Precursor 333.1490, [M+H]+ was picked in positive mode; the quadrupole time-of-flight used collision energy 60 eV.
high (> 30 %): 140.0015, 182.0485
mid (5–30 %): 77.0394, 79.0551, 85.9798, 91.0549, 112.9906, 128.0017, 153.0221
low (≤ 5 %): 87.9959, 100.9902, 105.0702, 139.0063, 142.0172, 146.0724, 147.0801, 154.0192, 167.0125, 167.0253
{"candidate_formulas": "C9H19F3N6O4 (-0.8 ppm), C20H22F2S (+2.1 ppm), C17H21ClN4O (+4.0 ppm), C10H24N2O10 (-4.1 ppm); 56 CHNOPSFCl formulas within 10 ppm", "formula": "C17H21ClN4O", "smiles": "O=C(c1nc(N2CCCC2)ncc1Cl)N1CC2C3CCC(C3)C21"}
